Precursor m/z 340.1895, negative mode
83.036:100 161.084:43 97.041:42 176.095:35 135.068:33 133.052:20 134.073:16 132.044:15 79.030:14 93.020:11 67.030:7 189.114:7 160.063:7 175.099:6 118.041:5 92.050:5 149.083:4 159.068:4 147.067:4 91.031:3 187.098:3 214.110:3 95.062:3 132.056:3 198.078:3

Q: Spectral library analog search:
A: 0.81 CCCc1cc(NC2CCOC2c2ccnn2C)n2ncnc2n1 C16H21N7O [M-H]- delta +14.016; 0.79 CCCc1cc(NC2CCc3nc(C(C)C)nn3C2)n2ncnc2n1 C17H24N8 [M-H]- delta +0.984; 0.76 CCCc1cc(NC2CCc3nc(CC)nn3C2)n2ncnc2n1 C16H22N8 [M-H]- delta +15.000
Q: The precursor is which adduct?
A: [M-H]-
Q: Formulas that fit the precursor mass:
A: C17H23N7O (+1.1 ppm), C16H27F4NO2 (-3.0 ppm), C22H25F2N (+3.7 ppm), C16H27N3O5 (+5.0 ppm), C14H29F2N3O2S (+5.6 ppm); 31 CHNOPSFCl formulas within 10 ppm
Q: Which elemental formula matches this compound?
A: C17H23N7O
Q: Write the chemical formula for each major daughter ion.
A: 176.095 C8H10N5-; 161.084 C8H9N4-; 135.068 C6H7N4-; 133.052 C6H5N4-; 97.041 C4H5N2O-
Q: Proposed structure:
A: CCCc1cc(NC2CCOC2c2nccn2CC)n2ncnc2n1
Q: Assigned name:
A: N-[(2S,3S)-2-(1-ethyl-1H-imidazol-2-yl)oxolan-3-yl]-5-propyl-[1,2,4]triazolo[1,5-a]pyrimidin-7-amine
Q: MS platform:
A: Bruker timsTOF Pro 2
Q: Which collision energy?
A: 60 eV
Q: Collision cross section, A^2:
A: 186.1
